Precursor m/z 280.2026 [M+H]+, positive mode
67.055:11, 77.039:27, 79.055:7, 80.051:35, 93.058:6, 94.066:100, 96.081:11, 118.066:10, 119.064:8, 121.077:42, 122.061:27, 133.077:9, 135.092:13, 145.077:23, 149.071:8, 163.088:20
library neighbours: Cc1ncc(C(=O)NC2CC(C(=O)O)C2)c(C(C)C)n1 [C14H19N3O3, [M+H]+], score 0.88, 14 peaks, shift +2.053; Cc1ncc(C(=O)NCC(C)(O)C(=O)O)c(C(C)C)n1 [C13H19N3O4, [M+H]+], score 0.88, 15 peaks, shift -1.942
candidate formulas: C15H25N3O2 (+2.3 ppm), C13H30NO3P (-3.6 ppm), C14H30ClNO2 (-4.2 ppm), C10H26ClN7 (+5.4 ppm), C8H22FN9O (+7.8 ppm); 8 CHNOPSFCl formulas within 10 ppm
formula: C15H25N3O2
groups: amide, alcohol, pyrimidine
smiles: Cc1ncc(C(=O)NCC(C)(O)C(C)C)c(C(C)C)n1
instrument: Bruker timsTOF Pro 2
collision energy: 60 eV
ccs: 174.7
